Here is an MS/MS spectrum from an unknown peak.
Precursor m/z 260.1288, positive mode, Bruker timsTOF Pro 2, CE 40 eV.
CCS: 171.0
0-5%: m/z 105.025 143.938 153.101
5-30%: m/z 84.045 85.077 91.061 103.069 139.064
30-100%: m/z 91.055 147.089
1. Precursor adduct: [M+H-H2O]+
2. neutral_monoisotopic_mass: 277.1314
3. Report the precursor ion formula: C15H18NO3+
4. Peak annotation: 139.064 C7H9NO2+, 91.055 C7H7+, 84.045 C4H6NO+
5. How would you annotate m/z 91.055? C7H7+
6. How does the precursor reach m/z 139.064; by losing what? C8H9O
7. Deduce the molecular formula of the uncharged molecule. C15H19NO4
8. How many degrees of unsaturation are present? 7
9. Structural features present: carboxylic acid, amide, benzene ring
10. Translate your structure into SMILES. Cc1ccc(C)c(OCC(=O)NC2CC(C(=O)O)C2)c1
